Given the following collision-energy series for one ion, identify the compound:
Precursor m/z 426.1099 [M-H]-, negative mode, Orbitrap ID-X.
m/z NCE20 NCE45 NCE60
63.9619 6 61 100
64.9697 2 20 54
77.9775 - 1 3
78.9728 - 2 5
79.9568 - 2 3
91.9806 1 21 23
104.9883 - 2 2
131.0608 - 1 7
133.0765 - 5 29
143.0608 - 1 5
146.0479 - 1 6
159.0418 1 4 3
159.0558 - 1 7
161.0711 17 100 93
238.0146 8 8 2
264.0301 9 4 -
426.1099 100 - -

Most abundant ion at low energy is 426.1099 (C19H19F3N3O3S-); at high energy it is 63.9619 (O2S-).
Q: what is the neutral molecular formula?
C19H20F3N3O3S
Give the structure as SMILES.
Cc1nn(CCNS(=O)(=O)Cc2ccc(C(F)(F)F)cc2)c(C)c1-c1ccco1
